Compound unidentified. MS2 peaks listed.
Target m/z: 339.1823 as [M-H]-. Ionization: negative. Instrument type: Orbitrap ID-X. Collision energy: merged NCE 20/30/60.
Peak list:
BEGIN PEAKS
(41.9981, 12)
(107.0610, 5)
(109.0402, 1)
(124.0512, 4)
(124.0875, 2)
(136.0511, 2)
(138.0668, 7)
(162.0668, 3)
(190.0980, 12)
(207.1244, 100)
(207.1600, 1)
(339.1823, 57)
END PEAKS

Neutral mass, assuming [M-H]-: 339.1823 + 1.0073 = 340.1896 Da.
Considering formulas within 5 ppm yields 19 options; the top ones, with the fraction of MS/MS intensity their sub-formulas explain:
C9H22F2N10O2 +0.1 ppm, 96%
C19H24N4O2 -1.0 ppm, 99%
C14H25ClN8 +1.5 ppm, 80%
C12H21FN10O +3.5 ppm, 99%
C16H25FN4O3 -4.4 ppm, 99%
Candidate C19H24N4O2 preferred (-1.0 ppm, RDBE 10); candidates such as C12H21FN10O achieve the same coverage only with more heteroatom kinds.
What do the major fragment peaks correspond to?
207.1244 C10H15N4O-, loss of C9H8O
190.0980 C10H12N3O-, loss of C9H11NO
138.0668 C6H8N3O-, loss of C13H15NO
124.0512 C5H6N3O-, loss of C14H17NO
107.0610 C6H7N2-, loss of C13H16N2O2
41.9981 CNO-, loss of C18H23N3O; cyanate
Cleavage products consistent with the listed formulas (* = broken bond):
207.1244 *NC1CCCN(c2nc(C)cc(=O)[nH]2)C1
190.0980 *C1CCCN(c2nc(C)cc(=O)[nH]2)C1
124.0512 *N(*)c1nc(C)cc(=O)[nH]1
Annotation: c1(=O)cc(C)nc(N2CCCC(NC(=O)Cc3ccc(C)cc3)C2)[nH]1, C19H24N4O2
